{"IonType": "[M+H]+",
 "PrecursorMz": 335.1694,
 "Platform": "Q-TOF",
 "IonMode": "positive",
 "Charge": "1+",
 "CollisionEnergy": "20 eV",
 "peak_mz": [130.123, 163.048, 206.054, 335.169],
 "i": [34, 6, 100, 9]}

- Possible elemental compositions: C14H21F3N4O2 (+1.4 ppm), C17H23FN4S (-1.9 ppm), C12H18N10O2 (+2.1 ppm); 38 CHNOPSFCl formulas within 10 ppm
- Chemical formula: C14H21F3N4O2
- Which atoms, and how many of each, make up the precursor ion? C14H22F3N4O2+
- Connectivity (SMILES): CC1CN(C(=O)NCc2nccn2CC(F)(F)F)CC(C)(C)O1
